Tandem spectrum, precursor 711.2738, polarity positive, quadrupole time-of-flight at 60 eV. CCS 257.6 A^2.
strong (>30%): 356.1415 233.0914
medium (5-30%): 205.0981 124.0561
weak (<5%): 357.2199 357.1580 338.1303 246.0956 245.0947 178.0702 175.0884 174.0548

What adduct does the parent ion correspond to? [2M+H]+
State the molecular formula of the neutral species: C19H18FN3O3
Top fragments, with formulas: 233.0914 C12H13N2O3+, 124.0561 C7H7FN+
Propose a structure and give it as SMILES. O=C(Nc1cnc2c(c1)COCC2)C1CC(=O)N(c2ccccc2F)C1
